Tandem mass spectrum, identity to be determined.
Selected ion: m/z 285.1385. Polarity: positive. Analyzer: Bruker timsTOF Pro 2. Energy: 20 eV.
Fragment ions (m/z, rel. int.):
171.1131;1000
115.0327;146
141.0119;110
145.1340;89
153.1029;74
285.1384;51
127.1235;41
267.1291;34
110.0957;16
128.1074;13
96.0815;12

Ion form [M+H]+; neutral M computed as 285.1385 - 1.0073 = 284.1312.
Tolerance 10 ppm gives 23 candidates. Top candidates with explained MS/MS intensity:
C12H20N4O2S +1.9 ppm, 96%
C9H21FN4O3S -2.2 ppm, 86%
C10H25N2O3PS -4.0 ppm, 86%
C14H21ClN2O2 +7.3 ppm, 79%
Highest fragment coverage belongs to C12H20N4O2S, which deviates by +1.9 ppm and has RDBE 5.
Diagnostic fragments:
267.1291 C12H19N4OS+, loss of water (H2O)
171.1131 C8H15N2O2+, loss of C4H6N2S
153.1029 C8H13N2O+, loss of C4H8N2OS
145.1340 C7H17N2O+, loss of C5H4N2OS
141.0119 C5H5N2OS+, loss of C7H16N2O
127.1235 C7H15N2+, loss of C5H6N2O2S
115.0327 C4H7N2S+, loss of C8H14N2O2
The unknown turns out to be 1-[(4-hydroxy-1-methylpiperidin-4-yl)methyl]-3-(4-methyl-1,3-thiazol-2-yl)urea; its formula is C12H20N4O2S and its SMILES is n1c(C)csc1NC(=O)NCC1(O)CCN(C)CC1.
